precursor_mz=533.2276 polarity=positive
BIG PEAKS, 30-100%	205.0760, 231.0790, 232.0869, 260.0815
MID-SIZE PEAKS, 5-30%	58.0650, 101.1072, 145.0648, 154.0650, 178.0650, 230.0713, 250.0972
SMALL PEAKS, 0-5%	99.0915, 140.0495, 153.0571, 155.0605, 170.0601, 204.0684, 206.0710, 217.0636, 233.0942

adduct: [M+H]+
neutral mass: 532.2198
formula: C29H27F3N6O
fragments: 260.0815 C16H10N3O+, 232.0869 C15H10N3+, 145.0648 C10H9O+, 101.1072 C5H13N2+, 58.0650 C3H8N+
rdbe: 18
class: Benzenoids > Benzene and substituted derivatives > Anilides
smiles: Cc1ccc(C(=O)Nc2ccc(CN3CCN(C)CC3)c(C(F)(F)F)c2)cc1C#Cc1cnc2cccnn12
name: Ponatinib
instrument: Orbitrap ID-X
collision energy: 60% (normalized)
